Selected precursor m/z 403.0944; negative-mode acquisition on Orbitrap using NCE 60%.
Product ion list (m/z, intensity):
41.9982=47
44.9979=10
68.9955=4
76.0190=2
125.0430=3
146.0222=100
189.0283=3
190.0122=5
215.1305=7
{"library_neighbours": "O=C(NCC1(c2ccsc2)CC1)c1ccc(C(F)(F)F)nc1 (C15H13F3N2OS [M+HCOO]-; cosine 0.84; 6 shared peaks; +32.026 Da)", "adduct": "[M+HCOO]-", "formula": "C16H17F3N2O2S", "smiles": "c1ccsc1C(CCO)CCNC(=O)c1ccc(C(F)(F)F)nc1"}
